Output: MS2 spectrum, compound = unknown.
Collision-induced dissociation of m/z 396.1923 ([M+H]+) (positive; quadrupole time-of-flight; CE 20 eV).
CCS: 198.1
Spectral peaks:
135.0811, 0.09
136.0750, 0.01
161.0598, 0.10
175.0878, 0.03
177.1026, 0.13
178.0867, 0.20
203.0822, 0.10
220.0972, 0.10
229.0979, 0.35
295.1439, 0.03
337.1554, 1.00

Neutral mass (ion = [M+H]+): 396.1923 - 1.0073 = 395.1850 Da.
Accurate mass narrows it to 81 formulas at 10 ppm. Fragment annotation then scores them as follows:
C15H25N9O2S -0.4 ppm, 100%
C22H25N3O4 +1.3 ppm, 100%
C20H30NO5P -2.9 ppm, 100%
C21H30ClNO4 -3.3 ppm, 100%
Candidate C22H25N3O4 preferred (+1.3 ppm, RDBE 12); candidates such as C15H25N9O2S achieve the same coverage only with more heteroatom kinds.
Main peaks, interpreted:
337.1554 C20H21N2O3+, loss of C2H5NO
295.1439 C18H19N2O2+, loss of C4H7NO2
229.0979 C13H13N2O2+, loss of C9H13NO2
220.0972 C12H14NO3+, loss of C10H12N2O
203.0822 C11H11N2O2+, loss of C11H15NO2
178.0867 C10H12NO2+, loss of C12H14N2O2
177.1026 C10H13N2O+, loss of C12H13NO3
161.0598 C10H9O2+, loss of C12H17N3O2
135.0811 C9H11O+, loss of C13H15N3O3
The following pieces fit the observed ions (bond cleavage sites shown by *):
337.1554 *C(CC(=O)Nc1ccc2c(c1)CCN2C(C)=O)c1ccc(OC)cc1
295.1439 *C(CC(=O)Nc1ccc2c(c1)CCN2*)c1ccc(OC)cc1
229.0979 *C(*)CC(=O)Nc1ccc2c(c1)CCN2C(C)=O
220.0972 *C(=O)CC(NC(C)=O)c1ccc(OC)cc1
Our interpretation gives N-(1-acetyl-2,3-dihydro-1H-indol-5-yl)-3-acetamido-3-(4-methoxyphenyl)propanamide (C22H25N3O4): COc1ccc(C(CC(=O)Nc2ccc3c(c2)CCN3C(C)=O)NC(C)=O)cc1
